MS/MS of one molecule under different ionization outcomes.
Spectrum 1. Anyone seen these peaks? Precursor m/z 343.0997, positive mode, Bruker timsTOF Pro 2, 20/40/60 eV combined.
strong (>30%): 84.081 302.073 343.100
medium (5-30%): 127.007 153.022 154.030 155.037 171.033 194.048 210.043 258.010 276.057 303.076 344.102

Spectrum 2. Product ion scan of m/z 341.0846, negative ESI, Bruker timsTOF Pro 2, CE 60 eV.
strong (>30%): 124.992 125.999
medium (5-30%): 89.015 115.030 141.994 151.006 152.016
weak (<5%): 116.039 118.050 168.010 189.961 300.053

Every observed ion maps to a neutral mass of 342.0924 from 343.0997 as [M+H]+, 342.0919 from 341.0846 as [M-H]-.
Formula: C14H19ClN4O2S
Fragments: from the [M-H]- precursor, 151.006 C7H4ClN2-, 125.999 C5H3ClN2-, 124.992 C5H2ClN2-, 115.030 C7H3N2-, 89.015 C5HN2-
Smiles: CC(CC#N)NS(=O)(=O)c1cnc(N2CCCCC2)c(Cl)c1
Name: 5-chloro-N-(1-cyanopropan-2-yl)-6-(piperidin-1-yl)pyridine-3-sulfonamide
